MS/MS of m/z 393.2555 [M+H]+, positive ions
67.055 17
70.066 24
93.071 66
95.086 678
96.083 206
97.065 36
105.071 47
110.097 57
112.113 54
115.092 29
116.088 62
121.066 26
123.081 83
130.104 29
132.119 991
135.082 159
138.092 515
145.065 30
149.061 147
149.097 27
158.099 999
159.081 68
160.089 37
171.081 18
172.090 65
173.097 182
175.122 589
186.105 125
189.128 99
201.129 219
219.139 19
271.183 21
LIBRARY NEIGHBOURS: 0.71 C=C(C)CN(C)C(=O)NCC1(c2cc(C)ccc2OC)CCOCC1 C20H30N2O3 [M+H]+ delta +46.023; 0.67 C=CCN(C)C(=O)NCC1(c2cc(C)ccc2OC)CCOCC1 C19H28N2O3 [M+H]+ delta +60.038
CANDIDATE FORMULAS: C15H33FN8OS (0.0 ppm), C22H33FN2O3 (+1.8 ppm), C15H30F2N8O2 (+5.7 ppm), C27H33FO (-8.5 ppm), C19H35ClF2N4 (-9.2 ppm); 36 CHNOPSFCl formulas within 10 ppm
FORMULA: C22H33FN2O3
FRAGMENTS: 158.099 C8H13FNO+, 132.119 C7H15FN+, 95.086 C7H11+
SMILES: C(NC(=O)N1CCCC(CCF)C1)C1(c2cc(C)ccc2OC)CCOCC1
INSTRUMENT: Bruker timsTOF Pro 2
COLLISION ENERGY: 40 eV
CCS: 190.0
